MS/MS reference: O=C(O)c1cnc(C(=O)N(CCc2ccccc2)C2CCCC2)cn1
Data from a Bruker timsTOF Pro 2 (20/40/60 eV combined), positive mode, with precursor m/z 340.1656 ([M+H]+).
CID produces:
strong (>30%): 272.103 [C14H14N3O3+] 105.070 [C8H9+]
medium (5-30%): 103.055 [C8H7+] 79.055 [C6H7+] 77.039 [C6H5+]
weak (<5%): 294.160 [C18H20N3O+] 228.113 [C13H14N3O+] 188.144 [C13H18N+]
CCS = 179.3
